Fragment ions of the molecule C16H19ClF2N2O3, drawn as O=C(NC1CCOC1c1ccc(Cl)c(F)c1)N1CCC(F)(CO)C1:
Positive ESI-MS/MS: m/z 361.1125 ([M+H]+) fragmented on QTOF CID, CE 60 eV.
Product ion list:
++, 5-30% | 74.040; 80.049; 83.049
+++, above 30% of base peak | 73.045; 85.045; 143.006; 146.062
Ion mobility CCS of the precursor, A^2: 185.9
